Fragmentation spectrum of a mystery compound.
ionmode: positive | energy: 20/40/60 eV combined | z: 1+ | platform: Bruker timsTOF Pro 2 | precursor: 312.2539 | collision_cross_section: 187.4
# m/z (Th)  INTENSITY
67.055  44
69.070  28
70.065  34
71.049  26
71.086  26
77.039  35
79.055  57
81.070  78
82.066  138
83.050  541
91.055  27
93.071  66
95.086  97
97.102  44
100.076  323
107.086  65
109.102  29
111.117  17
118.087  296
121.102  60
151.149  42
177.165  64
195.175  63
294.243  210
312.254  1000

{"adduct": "[M+H]+", "precursor_ion": "C18H34NO3+", "fragments": "294.243 C18H32NO2+, 118.087 C5H12NO2+, 100.076 C5H10NO+, 95.086 C7H11+, 93.071 C7H9+, 83.050 C5H7O+, 82.066 C5H8N+, 81.070 C6H9+", "formula": "C18H33NO3", "groups": "amide, alcohol", "smiles": "CCC(C)(C)C1CCC(CC(=O)NCC2(O)CCOC2)CC1"}
